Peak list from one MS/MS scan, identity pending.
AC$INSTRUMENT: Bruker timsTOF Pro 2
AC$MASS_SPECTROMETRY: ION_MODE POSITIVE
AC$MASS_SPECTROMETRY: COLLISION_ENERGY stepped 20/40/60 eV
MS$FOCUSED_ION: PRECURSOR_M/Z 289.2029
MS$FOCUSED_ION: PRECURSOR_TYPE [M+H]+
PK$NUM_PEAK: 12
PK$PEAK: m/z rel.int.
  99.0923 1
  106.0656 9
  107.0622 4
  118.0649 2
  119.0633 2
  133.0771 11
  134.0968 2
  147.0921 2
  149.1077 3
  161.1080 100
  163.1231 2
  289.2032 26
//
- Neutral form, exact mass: 288.1950
- Precursor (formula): C16H25N4O+
- Label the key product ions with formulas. 161.1080 C10H13N2+; 133.0771 C8H9N2+; 106.0656 C7H8N+
- Formula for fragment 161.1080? C10H13N2+
- Which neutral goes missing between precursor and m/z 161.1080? C6H12N2O
- Top-ranked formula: C16H24N4O
- What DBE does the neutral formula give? 7
- Functional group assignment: lactam; tertiary amine; aniline nitrogen; pyridine; pyrrolidine
- Structure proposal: CC1CC(=O)NCCN1Cc1ccc(N2CCCC2)nc1
